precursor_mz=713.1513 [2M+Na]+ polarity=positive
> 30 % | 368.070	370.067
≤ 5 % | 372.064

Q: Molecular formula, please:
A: C15H20ClNO4S
Q: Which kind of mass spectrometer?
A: Bruker timsTOF Pro 2
Q: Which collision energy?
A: 20/40/60 eV combined
Q: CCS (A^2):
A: 253.2
